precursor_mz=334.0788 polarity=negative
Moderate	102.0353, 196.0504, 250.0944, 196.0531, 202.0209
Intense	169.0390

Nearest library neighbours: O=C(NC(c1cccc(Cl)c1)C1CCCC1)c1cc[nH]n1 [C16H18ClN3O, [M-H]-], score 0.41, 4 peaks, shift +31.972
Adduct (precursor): [M-H]-
MolecularFormula: C16H18ClN3OS
Compute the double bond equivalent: 9
Name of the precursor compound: 3-(2-chlorophenyl)-4-{3-[(methylsulfanyl)methyl]pyrrolidine-1-carbonyl}-1H-pyrazole
Annotated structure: CSCC1CCN(C(=O)c2c[nH]nc2-c2ccccc2Cl)C1
Instrument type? Bruker timsTOF Pro 2
CE: 60 eV
Collision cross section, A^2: 177.7
